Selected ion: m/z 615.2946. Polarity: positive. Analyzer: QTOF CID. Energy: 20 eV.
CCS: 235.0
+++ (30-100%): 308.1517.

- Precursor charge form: [2M+H]+
- Based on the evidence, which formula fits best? C17H17N5O
- Assigned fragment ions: 308.1517 C17H18N5O+
- Total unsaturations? 12
